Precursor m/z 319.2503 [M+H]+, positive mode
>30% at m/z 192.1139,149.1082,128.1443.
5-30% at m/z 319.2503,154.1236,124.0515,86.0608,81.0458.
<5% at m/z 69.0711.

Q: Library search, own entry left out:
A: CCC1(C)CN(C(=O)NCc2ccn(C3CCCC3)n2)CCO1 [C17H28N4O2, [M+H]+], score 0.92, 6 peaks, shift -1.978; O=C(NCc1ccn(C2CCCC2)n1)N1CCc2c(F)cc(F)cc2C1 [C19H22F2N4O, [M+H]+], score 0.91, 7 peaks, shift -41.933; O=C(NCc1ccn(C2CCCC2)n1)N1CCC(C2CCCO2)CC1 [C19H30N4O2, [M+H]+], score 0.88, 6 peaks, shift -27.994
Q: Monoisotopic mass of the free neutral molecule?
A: 318.2420
Q: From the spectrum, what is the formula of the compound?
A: C18H30N4O
Q: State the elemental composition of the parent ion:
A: C18H31N4O+
Q: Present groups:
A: urea, pyrazole
Q: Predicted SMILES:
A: CC(C)N(CC1CCC1)C(=O)NCc1ccn(C2CCCC2)n1
Q: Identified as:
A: 3-(cyclobutylmethyl)-1-[(1-cyclopentyl-1H-pyrazol-3-yl)methyl]-3-(propan-2-yl)urea
Q: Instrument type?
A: Bruker timsTOF Pro 2
Q: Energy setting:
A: 20/40/60 eV combined
Q: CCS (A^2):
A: 181.7
